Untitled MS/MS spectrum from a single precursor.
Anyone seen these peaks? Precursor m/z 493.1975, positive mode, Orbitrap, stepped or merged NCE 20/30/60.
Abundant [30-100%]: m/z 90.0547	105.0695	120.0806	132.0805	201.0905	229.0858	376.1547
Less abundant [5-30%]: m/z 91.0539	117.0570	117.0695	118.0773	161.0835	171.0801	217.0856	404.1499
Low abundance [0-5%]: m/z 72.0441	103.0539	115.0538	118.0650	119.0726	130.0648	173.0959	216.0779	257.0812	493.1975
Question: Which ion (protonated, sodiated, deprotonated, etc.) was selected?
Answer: [M+H]+
Question: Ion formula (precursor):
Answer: C27H29N2O7+
Question: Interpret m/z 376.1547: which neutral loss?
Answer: C4H7NO3
Question: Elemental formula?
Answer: C27H28N2O7
Question: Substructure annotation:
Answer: carboxylic acid; amide; benzene ring
Question: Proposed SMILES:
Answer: c1cccc(CC(NC(=O)COc2ccc3c4c(c(=O)oc3c2C)CCC4)C(=O)NCCC(=O)O)c1
Question: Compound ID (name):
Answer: EiM07-17364
